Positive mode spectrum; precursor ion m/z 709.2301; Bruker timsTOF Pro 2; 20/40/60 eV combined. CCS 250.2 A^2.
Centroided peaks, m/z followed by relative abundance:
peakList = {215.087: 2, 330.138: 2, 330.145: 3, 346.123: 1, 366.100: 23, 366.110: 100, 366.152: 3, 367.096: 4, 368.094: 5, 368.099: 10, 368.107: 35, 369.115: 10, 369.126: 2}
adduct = [2M+Na]+
formula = C17H18ClN5O
rdbe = 11
